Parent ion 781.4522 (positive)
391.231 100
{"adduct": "[2M+H]+", "formula": "C21H28F2N4O", "instrument": "Bruker timsTOF Pro 2", "collision_energy": "40 eV", "ccs": "269.7"}
